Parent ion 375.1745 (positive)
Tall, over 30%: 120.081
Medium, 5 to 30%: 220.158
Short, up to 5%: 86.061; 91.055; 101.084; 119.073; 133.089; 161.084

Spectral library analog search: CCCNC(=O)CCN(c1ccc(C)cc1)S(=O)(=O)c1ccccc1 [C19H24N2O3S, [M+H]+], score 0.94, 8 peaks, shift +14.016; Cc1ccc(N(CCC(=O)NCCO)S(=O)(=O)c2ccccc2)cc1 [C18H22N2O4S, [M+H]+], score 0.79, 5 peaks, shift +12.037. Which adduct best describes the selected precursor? [M+H]+. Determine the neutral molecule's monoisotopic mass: 374.1664. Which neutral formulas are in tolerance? C17H27FN2O4S (-0.9 ppm), C20H26N2O3S (+2.2 ppm), C12H30N4O5S2 (+3.9 ppm), C13H31N2O6PS (+8.5 ppm); 90 CHNOPSFCl formulas within 10 ppm. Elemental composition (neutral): C20H26N2O3S. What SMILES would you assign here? c1cc(C)ccc1S(=O)(=O)N(CCC(=O)NCCC)c1ccc(C)cc1. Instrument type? Bruker timsTOF Pro 2. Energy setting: 40 eV. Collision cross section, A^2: 189.4.
